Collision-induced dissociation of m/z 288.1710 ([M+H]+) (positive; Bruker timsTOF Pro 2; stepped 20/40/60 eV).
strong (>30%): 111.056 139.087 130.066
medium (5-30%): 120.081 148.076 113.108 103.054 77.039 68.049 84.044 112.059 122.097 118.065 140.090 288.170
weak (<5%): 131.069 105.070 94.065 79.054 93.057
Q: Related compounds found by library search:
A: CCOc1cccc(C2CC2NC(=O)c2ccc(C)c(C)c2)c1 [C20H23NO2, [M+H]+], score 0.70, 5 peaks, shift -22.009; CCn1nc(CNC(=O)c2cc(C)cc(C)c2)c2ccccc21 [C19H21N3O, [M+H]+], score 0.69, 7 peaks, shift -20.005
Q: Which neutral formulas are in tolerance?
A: C16H21N3O2 (+1.2 ppm), C11H22ClN7 (+4.2 ppm), C10H23F2N3O4 (-6.8 ppm); 14 CHNOPSFCl formulas within 10 ppm
Q: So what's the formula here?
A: C16H21N3O2
Q: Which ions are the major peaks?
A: 139.087 C7H11N2O+; 130.066 C9H8N+; 111.056 C5H7N2O+
Q: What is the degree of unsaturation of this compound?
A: 8
Q: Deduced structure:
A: N(CC)(CC(C)C#N)C(=O)C(=O)Nc1ccccc1CC
